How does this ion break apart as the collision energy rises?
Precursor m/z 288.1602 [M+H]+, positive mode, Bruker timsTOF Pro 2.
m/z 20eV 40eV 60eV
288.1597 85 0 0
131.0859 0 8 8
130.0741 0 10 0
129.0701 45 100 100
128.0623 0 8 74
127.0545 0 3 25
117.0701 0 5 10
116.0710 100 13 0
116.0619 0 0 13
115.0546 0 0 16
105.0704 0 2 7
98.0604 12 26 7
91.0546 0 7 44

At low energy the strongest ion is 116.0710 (C5H10NO2+), but at high energy 129.0701 (C10H9+) outgrows it.
Question: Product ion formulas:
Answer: 129.0701 C10H9+, 128.0623 C10H8+, 127.0545 C10H7+, 117.0701 C9H9+, 116.0710 C5H10NO2+, 116.0619 C9H8+, 115.0546 C9H7+, 98.0604 C5H8NO+
Question: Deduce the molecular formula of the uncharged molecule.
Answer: C17H21NO3
Question: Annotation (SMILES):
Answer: O=C(O)C1CCN(C(=O)CC2CCc3ccccc3C2)C1
Question: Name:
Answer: 1-[2-(1,2,3,4-tetrahydronaphthalen-2-yl)acetyl]pyrrolidine-3-carboxylic acid
